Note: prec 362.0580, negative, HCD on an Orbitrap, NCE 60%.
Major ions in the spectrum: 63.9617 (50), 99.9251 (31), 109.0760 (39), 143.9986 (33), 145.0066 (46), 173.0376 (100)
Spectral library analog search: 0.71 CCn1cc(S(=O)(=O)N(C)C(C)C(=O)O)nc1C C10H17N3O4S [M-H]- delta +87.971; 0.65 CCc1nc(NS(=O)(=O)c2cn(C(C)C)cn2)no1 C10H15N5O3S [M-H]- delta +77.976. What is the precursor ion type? [M+Cl]-. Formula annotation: C13H17N3O5S. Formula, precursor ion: C13H17ClN3O5S-. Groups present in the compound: ester, sulfonamide. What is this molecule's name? (3,5-DIMETHYL-4-ISOXAZOLYL)METHYL 2-ETHYL-5-METHYL-2H-1,2,6-THIADIAZINE-4-CARBOXYLATE 1,1-DIOXIDE. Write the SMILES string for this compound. CCN1C=C(C(=O)OCc2c(C)noc2C)C(C)=NS1(=O)=O.
